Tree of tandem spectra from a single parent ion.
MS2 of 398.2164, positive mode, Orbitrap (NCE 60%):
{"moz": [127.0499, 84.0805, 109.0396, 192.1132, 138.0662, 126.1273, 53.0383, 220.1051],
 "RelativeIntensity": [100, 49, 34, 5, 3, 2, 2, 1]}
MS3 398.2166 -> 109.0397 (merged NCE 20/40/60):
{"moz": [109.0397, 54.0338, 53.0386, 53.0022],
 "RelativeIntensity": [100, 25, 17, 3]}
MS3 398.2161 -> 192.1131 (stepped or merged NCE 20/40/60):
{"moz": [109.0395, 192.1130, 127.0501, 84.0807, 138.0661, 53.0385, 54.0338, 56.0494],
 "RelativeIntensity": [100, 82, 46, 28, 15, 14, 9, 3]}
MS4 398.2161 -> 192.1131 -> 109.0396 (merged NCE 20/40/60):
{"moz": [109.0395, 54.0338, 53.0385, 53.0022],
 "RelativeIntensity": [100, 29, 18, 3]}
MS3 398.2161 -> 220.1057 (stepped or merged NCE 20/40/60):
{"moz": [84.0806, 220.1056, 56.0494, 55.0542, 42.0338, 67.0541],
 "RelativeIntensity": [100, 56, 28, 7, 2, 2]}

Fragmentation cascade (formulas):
C19H27F3N5O+ -(C14H22F3N3)-> C5H5N2O+
C19H27F3N5O+ -(C9H13F3N2)-> C10H14N3O+ -(C5H9N)-> C5H5N2O+
C19H27F3N5O+ -(C10H14N2O)-> C9H13F3N3+
Q: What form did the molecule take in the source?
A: [M+H]+
Q: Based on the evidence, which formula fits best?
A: C19H26F3N5O
Q: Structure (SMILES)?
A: CCC(CC)n1nc(C)cc1C(=O)N1CCCC(n2ccc(C(F)(F)F)n2)C1
